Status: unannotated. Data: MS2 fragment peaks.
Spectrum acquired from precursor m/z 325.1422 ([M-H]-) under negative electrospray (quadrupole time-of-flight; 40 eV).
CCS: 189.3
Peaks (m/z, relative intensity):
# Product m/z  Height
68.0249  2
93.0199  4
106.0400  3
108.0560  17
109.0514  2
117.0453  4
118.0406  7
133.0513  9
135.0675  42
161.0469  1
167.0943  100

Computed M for [M-H]-: 325.1422 + 1.0073 = 326.1495
At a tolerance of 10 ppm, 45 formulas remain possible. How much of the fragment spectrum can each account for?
C16H18N6O2 +1.1 ppm, 100%
C13H19FN6O3 -2.4 ppm, 100%
C11H19ClN10 +3.7 ppm, 100%
C15H22N2O6 +5.2 ppm, 100%
Although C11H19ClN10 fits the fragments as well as C16H18N6O2 does, the formula is C16H18N6O2 (+1.1 ppm, RDBE 11).
Key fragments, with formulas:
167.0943 C7H11N4O-, loss of C9H6N2O
135.0675 C6H7N4-, loss of C10H10N2O2
133.0513 C6H5N4-, loss of C10H12N2O2
118.0406 C6H4N3-, loss of C10H13N3O2
117.0453 C7H5N2-, loss of C9H12N4O2
108.0560 C5H6N3-, loss of C11H11N3O2
106.0400 C5H4N3-, loss of C11H13N3O2
93.0199 C3HN4-, loss of C13H16N2O2
Hit: 2-(1H-indazol-1-yl)-1-[(2S,4R)-4-methoxy-2-(1H-1,2,4-triazol-5-yl)pyrrolidin-1-yl]ethan-1-one, C16H18N6O2, COC1CC(c2ncn[nH]2)N(C(=O)Cn2ncc3ccccc32)C1
